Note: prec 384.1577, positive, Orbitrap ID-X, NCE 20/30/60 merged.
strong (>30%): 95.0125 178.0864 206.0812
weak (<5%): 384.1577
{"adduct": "[M+H]+", "neutral_mass": "383.1515", "formula": "C17H25N3O5S", "precursor_ion": "C17H26N3O5S+", "fragments": "206.0812 C11H12NO3+; 178.0864 C10H12NO2+; 95.0125 C5H3O2+", "smiles": "O=C(NCCN1CCS(=O)(=O)CC1)C1CCCCN1C(=O)c1ccco1"}
